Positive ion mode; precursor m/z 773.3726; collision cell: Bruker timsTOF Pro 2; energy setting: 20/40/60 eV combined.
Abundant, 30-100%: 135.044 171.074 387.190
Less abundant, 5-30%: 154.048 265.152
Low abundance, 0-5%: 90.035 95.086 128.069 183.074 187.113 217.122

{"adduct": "[2M+H]+", "formula": "C19H25F3N2O3", "precursor_ion": "C38H51F6N4O6+", "fragments": "265.152 C12H20F3N2O+; 217.122 C14H17O2+; 171.074 C5H10F3N2O+; 154.048 C5H7F3NO+; 135.044 C8H7O2+; 128.069 C4H9F3N+", "smiles": "CN(CCC(F)(F)F)C(=O)NCC1(c2ccc3c(c2)OCO3)CCCCC1", "name": "1-{[1-(1,3-dioxaindan-5-yl)cyclohexyl]methyl}-3-methyl-3-(3,3,3-trifluoropropyl)urea"}
